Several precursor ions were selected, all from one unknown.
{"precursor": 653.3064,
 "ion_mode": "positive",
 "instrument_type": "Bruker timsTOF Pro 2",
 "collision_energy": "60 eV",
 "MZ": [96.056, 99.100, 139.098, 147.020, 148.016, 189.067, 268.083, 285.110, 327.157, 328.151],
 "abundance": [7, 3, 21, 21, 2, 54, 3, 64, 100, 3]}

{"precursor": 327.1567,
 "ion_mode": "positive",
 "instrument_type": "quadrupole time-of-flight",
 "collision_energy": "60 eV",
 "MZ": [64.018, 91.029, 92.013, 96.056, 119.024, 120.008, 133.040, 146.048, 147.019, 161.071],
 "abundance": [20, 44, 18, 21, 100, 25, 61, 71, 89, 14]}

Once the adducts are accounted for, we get 326.1496 from 653.3064 as [2M+H]+, 326.1494 from 327.1567 as [M+H]+.
- MolecularFormula: C16H18N6O2
- Major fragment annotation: from the [2M+H]+ precursor, 327.157 C16H19N6O2+, 285.110 C13H13N6O2+, 189.067 C10H9N2O2+, 147.020 C7H3N2O2+, 139.098 C6H11N4+
- SMILES: n12c(C)nnc1CN(C(=O)c1cnc3onc(CCC)c3c1)CC2
